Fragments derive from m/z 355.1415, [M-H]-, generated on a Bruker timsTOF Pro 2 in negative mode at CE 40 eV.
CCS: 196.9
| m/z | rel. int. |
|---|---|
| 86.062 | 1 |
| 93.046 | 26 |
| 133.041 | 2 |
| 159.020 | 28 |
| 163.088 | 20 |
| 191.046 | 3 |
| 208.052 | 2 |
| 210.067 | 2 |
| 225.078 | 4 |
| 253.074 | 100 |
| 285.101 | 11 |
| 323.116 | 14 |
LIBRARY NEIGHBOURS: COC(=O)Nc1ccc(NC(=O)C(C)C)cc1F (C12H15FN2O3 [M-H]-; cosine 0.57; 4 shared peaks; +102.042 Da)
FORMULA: C18H20N4O4
FRAGMENTS: 323.116 C17H15N4O3-; 253.074 C13H9N4O2-; 163.088 C9H11N2O-; 159.020 C8H3N2O2-; 93.046 C5H5N2-
SMILES: COC(=O)Nc1cccc(NC(=O)c2ccnc(NC(=O)C(C)C)c2)c1
